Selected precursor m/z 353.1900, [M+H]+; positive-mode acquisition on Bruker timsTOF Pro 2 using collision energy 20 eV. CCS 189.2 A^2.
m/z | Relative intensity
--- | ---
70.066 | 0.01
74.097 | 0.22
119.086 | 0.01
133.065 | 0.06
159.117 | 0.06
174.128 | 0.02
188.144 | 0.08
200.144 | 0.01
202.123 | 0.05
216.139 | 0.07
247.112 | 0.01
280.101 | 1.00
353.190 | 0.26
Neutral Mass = 352.1821
Precursor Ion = C18H29N2O3S+
Fragments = 280.101 C14H18NO3S+; 216.139 C14H18NO+; 188.144 C13H18N+; 159.117 C12H15+; 74.097 C4H12N+
Neutral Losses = C4H11N (diethylamine) to 280.101
Formula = C18H28N2O3S
Rdbe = 6
Groups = amide, sulfonamide, benzene ring, pyrrolidine
Smiles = CCN(CC)S(=O)(=O)CC(=O)N1CCC(c2ccc(C)cc2C)C1
